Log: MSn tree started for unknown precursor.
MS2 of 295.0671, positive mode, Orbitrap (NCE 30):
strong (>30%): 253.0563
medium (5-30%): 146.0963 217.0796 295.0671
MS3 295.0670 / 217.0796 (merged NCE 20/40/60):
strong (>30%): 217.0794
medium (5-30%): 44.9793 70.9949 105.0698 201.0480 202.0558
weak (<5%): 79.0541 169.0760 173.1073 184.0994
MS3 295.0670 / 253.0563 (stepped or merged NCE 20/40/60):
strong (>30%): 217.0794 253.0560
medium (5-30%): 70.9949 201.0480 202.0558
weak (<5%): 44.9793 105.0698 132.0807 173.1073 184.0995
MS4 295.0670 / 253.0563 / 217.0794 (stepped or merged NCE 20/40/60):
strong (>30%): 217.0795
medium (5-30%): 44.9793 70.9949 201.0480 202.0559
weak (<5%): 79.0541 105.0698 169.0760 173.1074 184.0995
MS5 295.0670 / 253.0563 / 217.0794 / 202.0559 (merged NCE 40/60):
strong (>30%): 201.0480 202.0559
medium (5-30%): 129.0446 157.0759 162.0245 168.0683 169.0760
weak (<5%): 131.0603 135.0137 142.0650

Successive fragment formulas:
C14H16ClN2OS+, minus C2H3ClO gives C12H13N2S+
C14H16ClN2OS+, minus C2H2O gives C12H14ClN2S+, minus ClH gives C12H13N2S+, minus CH3 gives C11H10N2S+
1. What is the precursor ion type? [M+H]+
2. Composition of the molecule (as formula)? C14H15ClN2OS
3. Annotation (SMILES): CC(=O)N(c1ccc(C)c(C)c1)c1nc(CCl)cs1
